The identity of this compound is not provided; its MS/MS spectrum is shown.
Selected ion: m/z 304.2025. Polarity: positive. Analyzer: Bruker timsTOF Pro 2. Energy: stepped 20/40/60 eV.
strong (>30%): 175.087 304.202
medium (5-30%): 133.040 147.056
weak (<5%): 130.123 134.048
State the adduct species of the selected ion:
[M+H]+
Which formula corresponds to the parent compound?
C17H25N3O2
Which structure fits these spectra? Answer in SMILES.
CCC1(C)CN(C(=O)Nc2cnc3c(c2)CCCC3)CCO1
